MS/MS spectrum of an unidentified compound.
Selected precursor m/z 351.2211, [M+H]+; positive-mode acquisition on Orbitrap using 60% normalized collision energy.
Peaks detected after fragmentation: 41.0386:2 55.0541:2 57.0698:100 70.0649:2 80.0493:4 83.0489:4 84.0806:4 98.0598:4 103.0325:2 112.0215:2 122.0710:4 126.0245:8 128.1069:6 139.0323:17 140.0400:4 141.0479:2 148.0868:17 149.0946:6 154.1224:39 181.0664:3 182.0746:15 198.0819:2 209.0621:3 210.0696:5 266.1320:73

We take [M+H]+, so the intact neutral weighs 351.2211 - 1.0073 = 350.2138 Da.
13 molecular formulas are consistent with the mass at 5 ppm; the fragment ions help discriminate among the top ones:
C10H26N10O4 -0.1 ppm, 81%
C17H32ClFN2O2 +0.5 ppm, 89%
C18H30N4OS -0.6 ppm, 100%
C16H32FN2O3P +1.0 ppm, 89%
C15H28F2N4O3 +2.5 ppm, 77%
The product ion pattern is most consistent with C18H30N4OS (mass error -0.6 ppm, RDBE 6).
Explained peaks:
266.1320 C13H20N3OS+, loss of piperidine (C5H11N)
182.0746 C8H12N3S+, loss of C10H19NO
154.1224 C9H16NO+, loss of C9H15N3S
139.0323 C6H7N2S+, loss of C12H24N2O
57.0698 C4H9+, loss of C14H22N4OS; butyl cation
Each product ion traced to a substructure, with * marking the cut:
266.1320 *Cc1csc(N2CCN(C(=O)C(C)(C)C)CC2)n1
182.0746 *Cc1csc(N2CCN(*)CC2)n1
154.1224 *CCN(CC*)C(=O)C(C)(C)C
57.0698 *C(C)(C)C
Assigned: 2,2-DIMETHYL-1-(4-{4-[(PIPERIDIN-1-YL)METHYL]-1,3-THIAZOL-2-YL}PIPERAZIN-1-YL)PROPAN-1-ONE / C18H30N4OS / CC(C)(C)C(=O)N1CCN(c2nc(CN3CCCCC3)cs2)CC1
